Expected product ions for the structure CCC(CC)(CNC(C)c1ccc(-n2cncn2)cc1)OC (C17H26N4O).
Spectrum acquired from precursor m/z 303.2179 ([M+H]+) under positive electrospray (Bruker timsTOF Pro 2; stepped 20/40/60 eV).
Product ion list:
Product m/z & int & assignment \\
91.0546 & 14 & C7H7+ \\
100.1123 & 7 & C6H14N+ \\
116.0520 & 3 & C8H6N+ \\
117.0595 & 13 & C8H7N+ \\
118.0655 & 14 & C8H8N+ \\
145.0769 & 10 &  \\
157.0640 & 3 &  \\
172.0876 & 100 & C10H10N3+ \\
